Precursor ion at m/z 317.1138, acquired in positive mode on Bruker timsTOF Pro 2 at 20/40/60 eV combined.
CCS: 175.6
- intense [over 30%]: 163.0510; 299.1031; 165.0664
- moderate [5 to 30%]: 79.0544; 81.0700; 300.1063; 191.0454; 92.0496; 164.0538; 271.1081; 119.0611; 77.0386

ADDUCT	[M+H]+
NEUTRAL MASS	316.1059
CANDIDATE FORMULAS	C16H16N2O5 (+1.9 ppm), C10H17N6O4P (+5.2 ppm), C12H26FO2PS2 (-9.7 ppm); 58 CHNOPSFCl formulas within 10 ppm
FORMULA	C16H16N2O5
PRECURSOR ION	C16H17N2O5+
RDBE	10
NAME	6-[(3-methyl-2-oxo-2,3-dihydro-1,3-benzoxazol-6-yl)carbamoyl]cyclohex-3-ene-1-carboxylic acid
SMILES	Cn1c(=O)oc2cc(NC(=O)C3CC=CCC3C(=O)O)ccc21
